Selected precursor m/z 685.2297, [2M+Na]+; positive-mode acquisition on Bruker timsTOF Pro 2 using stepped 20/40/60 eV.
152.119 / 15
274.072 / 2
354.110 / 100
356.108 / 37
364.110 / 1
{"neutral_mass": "331.1200", "formula": "C16H18ClN5O", "fragments": "152.119 C8H14N3+", "smiles": "CCCN(Cc1cc[nH]n1)Cc1nnc(-c2ccccc2Cl)o1"}
